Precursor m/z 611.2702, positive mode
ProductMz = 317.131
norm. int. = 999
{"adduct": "[2M+Na]+", "neutral_mass": "294.1402", "formula": "C15H22N2O2S", "precursor_ion": "C30H44N4NaO4S2+", "instrument": "Bruker timsTOF Pro 2", "collision_energy": "40 eV", "ccs": "235.0"}
